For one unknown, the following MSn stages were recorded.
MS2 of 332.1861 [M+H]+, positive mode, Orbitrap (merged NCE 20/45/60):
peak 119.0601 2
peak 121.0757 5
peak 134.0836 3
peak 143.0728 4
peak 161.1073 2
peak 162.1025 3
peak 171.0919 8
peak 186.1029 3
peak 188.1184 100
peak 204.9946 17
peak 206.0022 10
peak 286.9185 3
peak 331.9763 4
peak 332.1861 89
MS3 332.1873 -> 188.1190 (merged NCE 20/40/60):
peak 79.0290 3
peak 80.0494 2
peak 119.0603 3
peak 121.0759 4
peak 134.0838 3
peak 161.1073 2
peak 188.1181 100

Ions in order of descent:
C20H22N5+ -(C9H8N2)-> C11H14N3+
{"formula": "C20H21N5", "smiles": "c1ccc2c(N3CCN(c4ccc(C5CC5)nn4)CC3)ccnc2c1", "name": "4-[4-(6-Cyclopropylpyridazin-3-yl)piperazin-1-yl]quinoline"}
